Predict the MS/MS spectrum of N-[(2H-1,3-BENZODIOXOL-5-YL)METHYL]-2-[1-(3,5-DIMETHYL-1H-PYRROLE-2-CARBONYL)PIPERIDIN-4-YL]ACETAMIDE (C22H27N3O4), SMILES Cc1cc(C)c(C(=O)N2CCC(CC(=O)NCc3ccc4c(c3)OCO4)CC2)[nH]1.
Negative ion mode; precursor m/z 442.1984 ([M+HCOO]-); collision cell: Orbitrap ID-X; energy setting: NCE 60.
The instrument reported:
44.9976 [100.0] <CHO2->
275.1401 [51.3] <C15H19N2O3->
137.0715 [24.6] <C7H9N2O->
94.0657 [5.8] <C6H8N->
121.0290 [4.7] <C7H5O2->
41.9980 [4.7] <CNO->
247.1450 [4.6] <C14H19N2O2->
150.0555 [2.9] <C8H8NO2->
141.1028 [2.1] <C7H13N2O->
